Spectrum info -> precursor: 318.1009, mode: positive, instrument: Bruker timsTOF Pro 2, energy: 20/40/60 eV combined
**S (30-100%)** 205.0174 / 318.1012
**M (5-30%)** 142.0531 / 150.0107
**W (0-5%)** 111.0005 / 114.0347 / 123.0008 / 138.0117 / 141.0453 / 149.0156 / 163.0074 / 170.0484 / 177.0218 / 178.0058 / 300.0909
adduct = [M+H]+
formula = C16H16ClN3O2
precursor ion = C16H17ClN3O2+
rdbe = 10
name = {3-[1-(2-chlorophenyl)-1H-pyrazole-4-carbonyl]-3-azabicyclo[3.1.0]hexan-1-yl}methanol
smiles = O=C(c1cnn(-c2ccccc2Cl)c1)N1CC2CC2(CO)C1
